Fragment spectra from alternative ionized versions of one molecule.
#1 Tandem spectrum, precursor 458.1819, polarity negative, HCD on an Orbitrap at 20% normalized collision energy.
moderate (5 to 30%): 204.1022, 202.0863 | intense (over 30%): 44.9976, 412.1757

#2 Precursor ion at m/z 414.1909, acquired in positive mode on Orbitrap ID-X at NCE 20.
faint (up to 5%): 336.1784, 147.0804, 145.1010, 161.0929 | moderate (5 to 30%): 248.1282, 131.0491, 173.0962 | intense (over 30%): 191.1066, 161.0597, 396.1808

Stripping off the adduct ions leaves 413.1837 from 458.1819 as [M+HCOO]-; 413.1836 from 414.1909 as [M+H]+.
{"formula": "C23H27NO6", "fragments": "from the [M+HCOO]- precursor, 412.1757 C23H26NO6-, 204.1022 C12H14NO2-, 202.0863 C12H12NO2-, 44.9976 CHO2-", "smiles": "C1Oc2ccc(C(O)CCNC(=O)C3(c4ccccc4OC)CCOCC3)cc2O1"}
